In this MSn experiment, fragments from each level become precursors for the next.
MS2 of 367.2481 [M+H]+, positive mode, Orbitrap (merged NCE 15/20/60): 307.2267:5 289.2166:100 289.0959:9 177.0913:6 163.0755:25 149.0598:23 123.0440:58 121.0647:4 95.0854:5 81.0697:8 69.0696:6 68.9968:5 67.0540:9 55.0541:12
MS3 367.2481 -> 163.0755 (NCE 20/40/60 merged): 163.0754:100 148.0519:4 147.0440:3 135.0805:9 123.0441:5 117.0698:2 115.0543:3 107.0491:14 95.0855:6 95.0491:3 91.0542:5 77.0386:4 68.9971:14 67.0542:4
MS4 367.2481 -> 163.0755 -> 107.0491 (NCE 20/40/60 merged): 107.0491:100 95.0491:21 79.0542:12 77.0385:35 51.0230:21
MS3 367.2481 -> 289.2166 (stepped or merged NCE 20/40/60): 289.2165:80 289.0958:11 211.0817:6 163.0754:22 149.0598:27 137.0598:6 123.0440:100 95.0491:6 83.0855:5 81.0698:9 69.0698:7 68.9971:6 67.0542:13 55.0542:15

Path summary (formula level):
C21H35O5+ -(C11H24O3)-> C10H11O2+ -(C3H4O)-> C7H7O+
C21H35O5+ -(C2H6O3)-> C19H29O2+
Which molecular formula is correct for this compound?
C21H34O5
Candidate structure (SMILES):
CC(=O)OC(CCCCCCCCCC(C)O)Cc1cc(O)cc(O)c1
